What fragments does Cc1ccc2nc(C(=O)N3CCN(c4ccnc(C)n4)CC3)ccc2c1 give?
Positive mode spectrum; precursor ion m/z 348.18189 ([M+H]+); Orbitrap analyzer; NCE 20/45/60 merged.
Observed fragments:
strong (>30%): 142.06513 [C10H8N+] 160.07558 348.18228 [C20H22N5O+]
medium (5-30%): 136.08690 [C7H10N3+] 209.10745 [C14H13N2+] 213.10240 [C13H13N2O+] 239.11792 [C15H15N2O+]
weak (<5%): 115.05420 169.07605 [C11H9N2+] 181.08863 182.09647 188.07074
